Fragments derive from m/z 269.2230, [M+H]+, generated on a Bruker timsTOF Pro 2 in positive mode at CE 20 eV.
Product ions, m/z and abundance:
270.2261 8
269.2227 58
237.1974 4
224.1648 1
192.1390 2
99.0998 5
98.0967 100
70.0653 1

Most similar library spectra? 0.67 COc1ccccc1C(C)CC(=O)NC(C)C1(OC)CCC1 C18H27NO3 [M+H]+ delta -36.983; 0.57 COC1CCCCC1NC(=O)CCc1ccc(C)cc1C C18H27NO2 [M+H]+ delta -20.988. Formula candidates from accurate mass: C15H28N2O2 (+2.4 ppm), C8H25FN8O (+8.2 ppm). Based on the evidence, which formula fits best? C15H28N2O2. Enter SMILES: COC1(C)CC(NC(=O)C2(N(C)C)CCC2)C1(C)C. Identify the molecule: 1-(dimethylamino)-N-(3-methoxy-2,2,3-trimethylcyclobutyl)cyclobutane-1-carboxamide.
